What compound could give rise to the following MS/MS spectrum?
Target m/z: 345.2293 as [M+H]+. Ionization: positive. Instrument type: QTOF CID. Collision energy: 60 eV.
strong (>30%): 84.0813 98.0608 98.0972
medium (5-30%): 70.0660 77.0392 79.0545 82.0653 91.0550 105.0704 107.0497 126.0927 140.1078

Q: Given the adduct [M+H]+, what is the neutral mass? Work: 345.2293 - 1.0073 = 344.2220 Da.
22 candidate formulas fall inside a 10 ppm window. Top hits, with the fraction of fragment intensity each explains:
C16H29FN4O3 -1.0 ppm, 100%
C19H28N4O2 +2.3 ppm, 100%
C17H33N2O3P -2.5 ppm, 100%
C12H25FN10O +6.8 ppm, 100%
Parsimony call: C19H28N4O2 (+2.3 ppm, RDBE 8) beats C16H29FN4O3, which covers the fragments equally but needs more heteroatom kinds.
How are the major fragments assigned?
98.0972 C6H12N+, loss of C13H17N3O2
98.0608 C5H8NO+, loss of C14H21N3O
91.0550 C7H7+, loss of C12H22N4O2
84.0813 C5H10N+, loss of C14H19N3O2
77.0392 C6H5+, loss of C13H24N4O2; phenyl
What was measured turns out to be CCn1c(C)nnc1CN1CC(COc2ccccc2)OC(C)(C)C1, i.e. C19H28N4O2.
